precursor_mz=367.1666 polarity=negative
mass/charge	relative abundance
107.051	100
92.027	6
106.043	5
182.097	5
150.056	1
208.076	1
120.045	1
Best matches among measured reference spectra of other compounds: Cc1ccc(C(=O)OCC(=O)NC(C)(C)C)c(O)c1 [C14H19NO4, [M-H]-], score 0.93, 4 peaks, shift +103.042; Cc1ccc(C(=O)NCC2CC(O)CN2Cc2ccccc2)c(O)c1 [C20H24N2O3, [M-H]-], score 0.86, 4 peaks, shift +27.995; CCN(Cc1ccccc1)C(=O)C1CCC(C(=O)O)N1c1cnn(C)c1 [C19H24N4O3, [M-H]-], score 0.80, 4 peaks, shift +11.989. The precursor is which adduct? [M-H]-. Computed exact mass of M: 368.1736. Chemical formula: C21H24N2O4. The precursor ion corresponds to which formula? C21H23N2O4-. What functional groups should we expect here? amide; alcohol; benzene ring; piperidine. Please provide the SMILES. Cc1cccc(OCC(=O)Nc2cccc(C(=O)N3CCCC(O)C3)c2)c1. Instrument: Bruker timsTOF Pro 2. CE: 60 eV. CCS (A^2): 189.0.
